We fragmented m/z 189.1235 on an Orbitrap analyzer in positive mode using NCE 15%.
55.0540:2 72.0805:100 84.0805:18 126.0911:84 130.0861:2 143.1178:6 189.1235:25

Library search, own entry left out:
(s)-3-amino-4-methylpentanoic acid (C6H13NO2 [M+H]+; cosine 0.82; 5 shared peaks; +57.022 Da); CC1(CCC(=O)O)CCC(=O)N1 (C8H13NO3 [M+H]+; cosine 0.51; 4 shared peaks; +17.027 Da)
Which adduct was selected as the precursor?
[M+H]+
Molecular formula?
C8H16N2O3
Which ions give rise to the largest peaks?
143.1178 C7H15N2O+, 126.0911 C7H12NO+, 84.0805 C5H10N+, 72.0805 C4H10N+
Calculate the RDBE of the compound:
2
